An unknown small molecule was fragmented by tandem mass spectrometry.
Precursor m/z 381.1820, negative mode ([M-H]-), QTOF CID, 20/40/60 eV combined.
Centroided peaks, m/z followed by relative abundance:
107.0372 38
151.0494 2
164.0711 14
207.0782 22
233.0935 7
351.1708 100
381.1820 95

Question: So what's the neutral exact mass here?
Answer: 382.1893
Question: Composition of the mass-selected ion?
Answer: C22H25N2O4-
Question: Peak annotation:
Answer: 351.1708 C21H23N2O3-; 233.0935 C12H13N2O3-; 207.0782 C10H11N2O3-; 164.0711 C9H10NO2-
Question: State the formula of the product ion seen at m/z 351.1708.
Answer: C21H23N2O3-
Question: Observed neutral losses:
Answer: CH2O (formaldehyde) to 351.1708
Question: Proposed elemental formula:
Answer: C22H26N2O4
Question: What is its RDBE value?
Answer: 11
Question: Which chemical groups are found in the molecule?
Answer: amide; phenol; alcohol; benzene ring; piperidine
Question: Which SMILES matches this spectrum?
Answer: Oc1ccc(NC(=O)CC)cc1C(=O)N1CCCC(CO)(c2ccccc2)C1
